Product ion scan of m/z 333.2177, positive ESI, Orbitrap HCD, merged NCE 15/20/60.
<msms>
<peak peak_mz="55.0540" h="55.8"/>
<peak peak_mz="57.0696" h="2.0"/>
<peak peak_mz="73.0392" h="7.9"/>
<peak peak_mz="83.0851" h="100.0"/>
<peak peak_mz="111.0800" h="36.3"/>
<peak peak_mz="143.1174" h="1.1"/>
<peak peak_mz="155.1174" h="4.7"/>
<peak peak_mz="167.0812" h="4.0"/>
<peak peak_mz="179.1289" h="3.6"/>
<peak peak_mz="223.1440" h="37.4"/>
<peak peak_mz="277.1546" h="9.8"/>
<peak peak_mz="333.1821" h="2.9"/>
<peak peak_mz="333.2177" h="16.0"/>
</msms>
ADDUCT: [M+H]+
NEUTRAL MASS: 332.2100
CANDIDATE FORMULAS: C12H28N8OS (-0.8 ppm), C19H28N2O3 (+1.3 ppm), C18H33ClO3 (-4.2 ppm); 9 CHNOPSFCl formulas within 5 ppm
FORMULA: C19H28N2O3
PRECURSOR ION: C19H29N2O3+
GROUPS: amide, benzene ring
SMILES: CC(C)(C)c1ccc(OCC(=O)NNC(=O)C2CCCCC2)cc1
